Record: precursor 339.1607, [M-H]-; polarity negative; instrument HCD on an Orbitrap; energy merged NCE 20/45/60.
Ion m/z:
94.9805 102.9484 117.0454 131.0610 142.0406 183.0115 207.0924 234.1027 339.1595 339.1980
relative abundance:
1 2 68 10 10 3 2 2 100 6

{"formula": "C22H20N4", "class": "Diazanaphthalenes / Benzodiazines", "name": "DBeQ", "smiles": "c1ccc(CNc2nc(NCc3ccccc3)c3ccccc3n2)cc1"}
